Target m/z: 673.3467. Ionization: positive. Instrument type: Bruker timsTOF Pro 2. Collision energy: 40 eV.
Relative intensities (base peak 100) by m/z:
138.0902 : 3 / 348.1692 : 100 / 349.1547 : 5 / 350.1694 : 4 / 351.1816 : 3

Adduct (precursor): [2M+Na]+. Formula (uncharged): C19H23N3O2. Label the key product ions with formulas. 348.1692 C19H23N3NaO2+. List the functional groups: amide; aniline nitrogen; benzene ring; piperidine. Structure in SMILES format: CN(c1ccccc1)C1CCN(C(=O)c2cc(C3CC3)on2)CC1. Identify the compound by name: 1-(5-cyclopropyl-1,2-oxazole-3-carbonyl)-N-methyl-N-phenylpiperidin-4-amine.
